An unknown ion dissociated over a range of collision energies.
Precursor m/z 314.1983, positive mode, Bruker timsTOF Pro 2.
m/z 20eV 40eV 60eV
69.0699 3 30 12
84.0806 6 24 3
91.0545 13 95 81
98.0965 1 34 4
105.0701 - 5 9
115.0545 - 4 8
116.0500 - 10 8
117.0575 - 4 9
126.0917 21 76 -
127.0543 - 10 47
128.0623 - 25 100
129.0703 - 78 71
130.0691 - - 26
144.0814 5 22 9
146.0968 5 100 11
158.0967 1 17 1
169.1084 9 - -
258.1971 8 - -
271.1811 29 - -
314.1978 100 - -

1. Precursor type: [M+H]+
2. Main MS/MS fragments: 126.0917 C7H12NO+; 98.0965 C6H12N+; 91.0545 C7H7+; 84.0806 C5H10N+; 69.0699 C5H9+
3. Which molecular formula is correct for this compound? C17H23N5O
4. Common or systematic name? N-(cyclobutylmethyl)-2-[5-(3-phenylpropyl)-1H-1,2,3,4-tetrazol-1-yl]acetamide
5. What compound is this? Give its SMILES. O=C(Cn1nnnc1CCCc1ccccc1)NCC1CCC1
